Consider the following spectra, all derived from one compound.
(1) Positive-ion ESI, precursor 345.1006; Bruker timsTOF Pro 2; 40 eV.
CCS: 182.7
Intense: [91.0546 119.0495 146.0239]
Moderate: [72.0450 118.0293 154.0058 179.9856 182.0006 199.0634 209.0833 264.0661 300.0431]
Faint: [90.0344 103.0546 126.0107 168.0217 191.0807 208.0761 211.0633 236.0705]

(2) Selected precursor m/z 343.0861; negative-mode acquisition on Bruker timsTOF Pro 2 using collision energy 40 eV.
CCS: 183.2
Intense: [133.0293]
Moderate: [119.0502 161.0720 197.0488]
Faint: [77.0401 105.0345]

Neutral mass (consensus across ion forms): 344.0933 from 345.1006 as [M+H]+; 344.0934 from 343.0861 as [M-H]-
Which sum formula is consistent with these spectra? C18H17ClN2O3
Propose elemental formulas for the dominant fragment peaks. from the [M+H]+ precursor, 300.0431 C16H11ClNO3+, 264.0661 C16H10NO3+, 146.0239 C8H4NO2+, 119.0495 C8H7O+, 91.0546 C7H7+
Output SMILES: CN(C)C(=O)c1ccc(Cl)c(NC(=O)C2COc3ccccc32)c1
